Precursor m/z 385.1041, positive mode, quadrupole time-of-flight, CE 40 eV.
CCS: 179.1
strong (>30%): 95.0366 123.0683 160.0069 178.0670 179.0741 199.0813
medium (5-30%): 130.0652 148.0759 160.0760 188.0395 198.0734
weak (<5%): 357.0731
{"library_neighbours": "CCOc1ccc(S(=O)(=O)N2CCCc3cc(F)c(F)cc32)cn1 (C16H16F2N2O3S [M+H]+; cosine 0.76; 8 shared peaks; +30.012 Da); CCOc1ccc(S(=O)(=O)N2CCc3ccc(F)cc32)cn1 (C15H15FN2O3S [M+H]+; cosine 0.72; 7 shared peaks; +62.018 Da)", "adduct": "[M+H]+", "candidate_formulas": "C14H18Cl2N8O (-3.2 ppm), C17H18F2N2O4S (+3.4 ppm), C10H15F3N8O3S (+7.4 ppm), C23H13F5 (+8.0 ppm); 173 CHNOPSFCl formulas within 10 ppm", "formula": "C17H18F2N2O4S", "rdbe": "9", "groups": "aniline nitrogen, sulfonamide, benzene ring, pyridine", "smiles": "CCOc1ccc(S(=O)(=O)N2CCCc3cccc(OC(F)F)c32)cn1"}
